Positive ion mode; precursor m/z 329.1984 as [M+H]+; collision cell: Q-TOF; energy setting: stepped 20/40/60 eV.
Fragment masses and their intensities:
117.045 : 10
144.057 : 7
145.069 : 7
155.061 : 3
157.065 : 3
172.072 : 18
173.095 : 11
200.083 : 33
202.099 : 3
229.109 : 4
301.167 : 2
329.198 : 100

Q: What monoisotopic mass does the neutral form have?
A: 328.1899
Q: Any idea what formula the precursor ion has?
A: C18H25N4O2+
Q: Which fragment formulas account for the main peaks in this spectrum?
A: 229.109 C12H13N4O+, 200.083 C11H10N3O+, 144.057 C8H6N3+
Q: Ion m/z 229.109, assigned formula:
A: C12H13N4O+
Q: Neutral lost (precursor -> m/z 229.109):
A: C6H12O
Q: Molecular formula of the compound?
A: C18H24N4O2
Q: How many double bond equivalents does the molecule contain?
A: 9
Q: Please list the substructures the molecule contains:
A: amide; aniline nitrogen; benzene ring; pyrrolidine; pyrimidine
Q: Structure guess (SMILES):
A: CCNc1ncnc2cc(C(=O)N3CCC(COCC)C3)ccc12
Q: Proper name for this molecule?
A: 7-[3-(ethoxymethyl)pyrrolidine-1-carbonyl]-N-ethylquinazolin-4-amine
